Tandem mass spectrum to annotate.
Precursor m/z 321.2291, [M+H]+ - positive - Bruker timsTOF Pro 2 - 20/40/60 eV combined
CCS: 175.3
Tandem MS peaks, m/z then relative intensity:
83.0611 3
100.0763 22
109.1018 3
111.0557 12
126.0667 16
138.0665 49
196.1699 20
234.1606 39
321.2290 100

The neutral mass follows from [M+H]+ as 321.2291 - 1.0073 = 320.2218 Da.
Candidates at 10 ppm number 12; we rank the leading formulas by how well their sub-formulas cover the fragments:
C17H28N4O2 +1.9 ppm, 100%
C15H33N2O3P -3.3 ppm, 93%
C15H27F3N4 +9.5 ppm, 93%
The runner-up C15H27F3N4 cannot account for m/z 111.0557, which C17H28N4O2 explains as C5H7N2O+.
Going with C17H28N4O2 here - most fragments fit it, +1.9 ppm off, RDBE 6.
Peak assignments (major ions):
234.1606 C13H20N3O+, loss of morpholine (C4H9NO)
196.1699 C12H22NO+, loss of C5H7N3O
138.0665 C6H8N3O+, loss of C11H21NO
126.0667 C5H8N3O+, loss of C12H21NO
111.0557 C5H7N2O+, loss of C12H22N2O
109.1018 C8H13+, loss of C9H16N4O2
100.0763 C5H10NO+, loss of C12H19N3O; methylene-morpholinium
Hit: 1-methyl-3-[({1-[(morpholin-4-yl)methyl]cyclohexyl}methyl)amino]-1,2-dihydropyrazin-2-one, C17H28N4O2, Cn1ccnc(NCC2(CN3CCOCC3)CCCCC2)c1=O
